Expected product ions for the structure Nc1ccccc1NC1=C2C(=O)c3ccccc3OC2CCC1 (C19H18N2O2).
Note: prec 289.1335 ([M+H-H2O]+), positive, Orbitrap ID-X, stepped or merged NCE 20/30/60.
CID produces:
ion at 289.1337, 1.00
ion at 261.1018, 0.08
ion at 195.0913, 0.06
ion at 132.0678, 0.06
ion at 211.0863, 0.06
ion at 92.0491, 0.03
ion at 168.0805, 0.03
ion at 119.0600, 0.03
